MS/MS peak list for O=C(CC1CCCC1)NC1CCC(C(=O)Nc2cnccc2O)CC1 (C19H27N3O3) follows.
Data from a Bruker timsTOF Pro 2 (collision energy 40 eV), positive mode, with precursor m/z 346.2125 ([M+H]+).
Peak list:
83.0860 (2), 111.0561 (100), 126.0921 (78), 175.0871 (2), 200.1194 (2), 218.1298 (30)
Ion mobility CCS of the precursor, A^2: 187.7
